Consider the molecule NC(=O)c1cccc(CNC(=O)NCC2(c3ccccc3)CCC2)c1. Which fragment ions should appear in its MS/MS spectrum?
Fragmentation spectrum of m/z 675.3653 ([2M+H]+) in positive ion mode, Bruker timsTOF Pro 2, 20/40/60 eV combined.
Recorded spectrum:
    peak 91.055 I=162 = C7H7+
    peak 145.103 I=146 = C11H13+
    peak 160.040 I=85 = C9H6NO2+
    peak 162.124 I=83
    peak 162.129 I=167 = C11H16N+
    peak 187.076 I=30
    peak 321.160 I=501 = C20H21N2O2+
    peak 338.188 I=1000 = C20H24N3O2+
